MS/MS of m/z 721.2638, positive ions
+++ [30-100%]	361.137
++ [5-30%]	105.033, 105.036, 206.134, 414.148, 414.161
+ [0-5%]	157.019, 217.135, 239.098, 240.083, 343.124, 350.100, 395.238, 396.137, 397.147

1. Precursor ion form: [2M+H]+
2. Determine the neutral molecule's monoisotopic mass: 360.1285
3. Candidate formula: C19H18F2N2O3
4. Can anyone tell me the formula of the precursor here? C38H37F4N4O6+
5. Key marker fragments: 105.033 = benzoyl
6. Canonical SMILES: O=C(NC1CCN(C(=O)c2cc(F)c(O)c(F)c2)CC1)c1ccccc1
7. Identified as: N-[1-(3,5-difluoro-4-hydroxybenzoyl)piperidin-4-yl]benzamide
8. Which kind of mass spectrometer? Bruker timsTOF Pro 2
9. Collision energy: stepped 20/40/60 eV
10. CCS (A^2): 252.7
